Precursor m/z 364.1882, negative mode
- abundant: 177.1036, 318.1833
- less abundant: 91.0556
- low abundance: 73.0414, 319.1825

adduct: [M+HCOO]-
candidate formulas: C17H25N3O3 (+1.3 ppm), C15H30NO4P (-3.9 ppm), C12H25F4N3O2 (+5.3 ppm), C15H24F3N3O (+8.9 ppm); 16 CHNOPSFCl formulas within 10 ppm
formula: C17H25N3O3
fragments: 318.1833 C17H24N3O3-; 177.1036 C10H13N2O-; 91.0556 C7H7-
neutral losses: CH2O2 (formic acid from the adduct) to 318.1833
smiles: O=C(CNC(=O)NC(C)C1CCCO1)NCCc1ccccc1
instrument: Bruker timsTOF Pro 2
collision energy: 20/40/60 eV combined
ccs: 190.5
